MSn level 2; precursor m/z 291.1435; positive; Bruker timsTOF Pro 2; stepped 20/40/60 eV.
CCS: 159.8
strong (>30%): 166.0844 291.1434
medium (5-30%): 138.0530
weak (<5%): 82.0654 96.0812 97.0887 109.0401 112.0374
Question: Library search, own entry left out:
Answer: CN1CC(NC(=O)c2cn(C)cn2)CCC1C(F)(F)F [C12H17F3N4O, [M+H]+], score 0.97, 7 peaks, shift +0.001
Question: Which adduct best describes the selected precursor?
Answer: [M+H]+
Question: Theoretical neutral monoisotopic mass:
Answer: 290.1354
Question: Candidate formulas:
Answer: C12H17F3N4O (+2.7 ppm), C15H16F2N4 (+6.6 ppm), C17H22O2S (+7.5 ppm); 21 CHNOPSFCl formulas within 10 ppm
Question: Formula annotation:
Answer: C12H17F3N4O
Question: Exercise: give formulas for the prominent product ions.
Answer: 166.0844 C7H11F3N+; 138.0530 C5H7F3N+; 97.0887 C6H11N+; 96.0812 C6H10N+; 82.0654 C5H8N+
Question: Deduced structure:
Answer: Cc1cc(C(=O)NC2CCC(C(F)(F)F)N(C)C2)[nH]n1
